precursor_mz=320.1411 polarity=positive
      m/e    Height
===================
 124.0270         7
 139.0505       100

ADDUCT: [M+H]+
CANDIDATE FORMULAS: C16H18FN3O3 (+1.9 ppm), C11H21N5O4S (+7.5 ppm), C14H17F4N3O (+9.6 ppm); 43 CHNOPSFCl formulas within 10 ppm
FORMULA: C16H18FN3O3
SMILES: COc1cc(C(=O)N2CC(O)CC2c2cccc(F)c2)nn1C
INSTRUMENT: Bruker timsTOF Pro 2
COLLISION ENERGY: 40 eV
CCS: 174.8
